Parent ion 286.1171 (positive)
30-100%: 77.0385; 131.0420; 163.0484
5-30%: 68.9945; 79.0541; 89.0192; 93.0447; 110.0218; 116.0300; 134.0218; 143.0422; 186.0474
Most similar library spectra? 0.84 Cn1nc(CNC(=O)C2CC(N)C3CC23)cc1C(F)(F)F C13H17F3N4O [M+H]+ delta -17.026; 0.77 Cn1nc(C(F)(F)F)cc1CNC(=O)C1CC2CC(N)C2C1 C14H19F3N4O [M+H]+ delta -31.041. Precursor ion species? [M+H-NH3]+. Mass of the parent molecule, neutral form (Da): 302.1354. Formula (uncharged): C13H17F3N4O. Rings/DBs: 6. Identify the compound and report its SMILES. C(NC(=O)C1CC(N)C2CC12)c1cc(C(F)(F)F)nn1C. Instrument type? Bruker timsTOF Pro 2. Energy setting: 60 eV. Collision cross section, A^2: 162.8.
